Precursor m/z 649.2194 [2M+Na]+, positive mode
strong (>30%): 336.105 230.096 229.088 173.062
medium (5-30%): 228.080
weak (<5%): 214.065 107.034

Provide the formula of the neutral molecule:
C15H20FNO3S
Q: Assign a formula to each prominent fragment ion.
228.080 C12H12FNNaO+
Assigned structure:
CC(C)S(=O)(=O)C(C)C(=O)NC1CC1c1cccc(F)c1
Which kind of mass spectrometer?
Bruker timsTOF Pro 2
Which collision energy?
60 eV
Collision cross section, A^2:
238.9
